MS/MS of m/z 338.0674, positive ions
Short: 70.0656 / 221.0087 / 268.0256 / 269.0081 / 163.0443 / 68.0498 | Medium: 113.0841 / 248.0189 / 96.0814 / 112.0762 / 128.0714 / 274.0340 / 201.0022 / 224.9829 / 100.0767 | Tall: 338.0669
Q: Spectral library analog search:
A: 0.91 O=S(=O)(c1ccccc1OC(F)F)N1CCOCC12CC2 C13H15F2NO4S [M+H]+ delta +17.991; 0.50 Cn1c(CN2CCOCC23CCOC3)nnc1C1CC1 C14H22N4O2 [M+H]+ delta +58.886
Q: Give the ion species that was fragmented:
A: [M+H]+
Q: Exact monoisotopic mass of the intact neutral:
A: 337.0596
Q: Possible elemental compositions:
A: C13H14F3NO4S (+1.7 ppm), C9H13F5N3O3P (-4.0 ppm), C16H13F2NO3S (+5.1 ppm), C9H14F3NO9 (-5.8 ppm), C11H17ClF4NO2P (-6.0 ppm); 94 CHNOPSFCl formulas within 10 ppm
Q: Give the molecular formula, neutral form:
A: C13H14F3NO4S
Q: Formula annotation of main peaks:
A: 248.0189 C9H8F2NO3S+; 113.0841 C6H11NO+; 96.0814 C6H10N+
Q: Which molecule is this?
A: 4-[2-(difluoromethoxy)-5-fluorobenzenesulfonyl]-7-oxa-4-azaspiro[2.5]octane
Q: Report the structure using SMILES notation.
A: O=S(=O)(c1cc(F)ccc1OC(F)F)N1CCOCC12CC2
Q: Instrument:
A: Bruker timsTOF Pro 2
Q: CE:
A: 20 eV
Q: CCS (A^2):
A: 159.9
